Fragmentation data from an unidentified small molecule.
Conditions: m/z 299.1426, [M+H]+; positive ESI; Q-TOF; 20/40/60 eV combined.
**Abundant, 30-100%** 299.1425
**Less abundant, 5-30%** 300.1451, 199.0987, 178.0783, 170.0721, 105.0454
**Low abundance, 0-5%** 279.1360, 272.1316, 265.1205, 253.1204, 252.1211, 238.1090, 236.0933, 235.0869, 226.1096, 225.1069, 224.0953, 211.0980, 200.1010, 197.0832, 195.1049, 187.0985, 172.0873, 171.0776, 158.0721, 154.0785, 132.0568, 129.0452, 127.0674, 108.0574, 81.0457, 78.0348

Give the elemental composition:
C15H15FN6
Can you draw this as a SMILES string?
Cc1cc(Nc2cnn(CCF)c2)nc(-c2ccccn2)n1
Which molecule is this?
N-[1-(2-fluoroethyl)-1H-pyrazol-4-yl]-6-methyl-2-(pyridin-2-yl)pyrimidin-4-amine
